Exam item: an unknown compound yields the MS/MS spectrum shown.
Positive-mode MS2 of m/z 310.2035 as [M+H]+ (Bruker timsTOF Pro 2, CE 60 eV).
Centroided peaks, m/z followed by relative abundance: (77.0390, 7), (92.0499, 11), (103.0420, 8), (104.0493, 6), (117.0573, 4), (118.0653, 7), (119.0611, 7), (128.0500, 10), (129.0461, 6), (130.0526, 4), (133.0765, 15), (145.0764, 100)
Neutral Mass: 309.1953
Precursor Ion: C18H24N5+
Fragments: 145.0764 C9H9N2+; 133.0765 C8H9N2+; 128.0500 C9H6N+; 103.0420 C7H5N+; 92.0499 C6H6N+
Diagnostic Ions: 77.0390 = phenyl
Formula: C18H23N5
Rdbe: 10
Groups: tertiary amine, benzene ring, imidazole
Smiles: n1ccn2c1CCC(CN(C)Cc1nc3ccccc3n1C)C2
